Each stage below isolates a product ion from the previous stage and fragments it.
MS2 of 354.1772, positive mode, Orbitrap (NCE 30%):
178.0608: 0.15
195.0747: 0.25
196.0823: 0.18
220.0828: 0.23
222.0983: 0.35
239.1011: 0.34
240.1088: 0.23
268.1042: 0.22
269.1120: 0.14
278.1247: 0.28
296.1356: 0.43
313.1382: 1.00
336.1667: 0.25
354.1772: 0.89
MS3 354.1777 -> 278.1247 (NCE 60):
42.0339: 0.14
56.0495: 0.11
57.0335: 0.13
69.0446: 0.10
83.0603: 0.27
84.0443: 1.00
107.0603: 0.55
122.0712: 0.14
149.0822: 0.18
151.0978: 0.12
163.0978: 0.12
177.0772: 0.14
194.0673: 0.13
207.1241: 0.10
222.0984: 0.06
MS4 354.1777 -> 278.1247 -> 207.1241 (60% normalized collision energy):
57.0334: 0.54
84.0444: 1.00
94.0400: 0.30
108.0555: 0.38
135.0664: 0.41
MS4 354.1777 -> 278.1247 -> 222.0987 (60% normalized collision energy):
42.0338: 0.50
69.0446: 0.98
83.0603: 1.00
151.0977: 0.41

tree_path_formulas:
C15H24N5O5+ -(C3H8O2)-> C12H16N5O3+ -(C3H4O)-> C9H12N5O2+
PRECURSOR_TYPE: [M+H]+. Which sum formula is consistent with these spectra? C15H23N5O5. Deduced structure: C=CCOCC(O)Cn1c(NCC(C)O)nc2c1c(=O)[nH]c(=O)n2C. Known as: 7-(3-(allyloxy)-2-hydroxypropyl)-8-((2-hydroxypropyl)amino)-3-methyl-1H-purine-2,6(3H,7H)-dione.
